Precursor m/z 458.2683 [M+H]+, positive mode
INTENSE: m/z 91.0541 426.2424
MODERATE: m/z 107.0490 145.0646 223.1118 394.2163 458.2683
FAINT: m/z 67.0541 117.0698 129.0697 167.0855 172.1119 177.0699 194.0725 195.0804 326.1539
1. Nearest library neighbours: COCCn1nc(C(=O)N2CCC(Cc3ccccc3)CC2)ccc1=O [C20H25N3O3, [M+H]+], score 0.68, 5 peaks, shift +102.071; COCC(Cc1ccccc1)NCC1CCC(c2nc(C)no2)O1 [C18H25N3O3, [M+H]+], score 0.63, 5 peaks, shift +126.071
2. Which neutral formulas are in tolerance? C14H35N9O8 (+0.4 ppm), C30H35NO3 (-1.5 ppm), C17H40ClN7O3S (+1.8 ppm), C22H37ClFN5O2 (-2.1 ppm), C23H41ClN3O2P (-3.2 ppm); 47 CHNOPSFCl formulas within 5 ppm
3. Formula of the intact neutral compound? C30H35NO3
4. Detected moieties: phenol; methoxy; aniline nitrogen; benzene ring; piperidine
5. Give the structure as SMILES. COC(OC)C1CCN(c2ccc(C3c4ccc(O)cc4CCC3c3ccccc3)cc2)CC1
6. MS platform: Orbitrap ID-X, MSn scans merged into one pseudo-MS2
7. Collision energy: merged NCE 20/30/40/60
